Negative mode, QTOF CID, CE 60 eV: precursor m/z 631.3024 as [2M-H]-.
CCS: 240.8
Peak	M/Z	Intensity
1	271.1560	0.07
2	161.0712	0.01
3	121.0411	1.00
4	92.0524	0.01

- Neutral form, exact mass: 316.1535
- What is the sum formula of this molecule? C16H20N4O3
- Formula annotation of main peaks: 271.1560 C15H19N4O-, 121.0411 C6H5N2O-
- Sum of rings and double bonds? 9
- Any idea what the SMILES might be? CCC(NC(=O)c1cccc(C(=O)O)n1)c1c(C)nn(C)c1C
- Assigned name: 6-{[1-(1,3,5-trimethyl-1H-pyrazol-4-yl)propyl]carbamoyl}pyridine-2-carboxylic acid
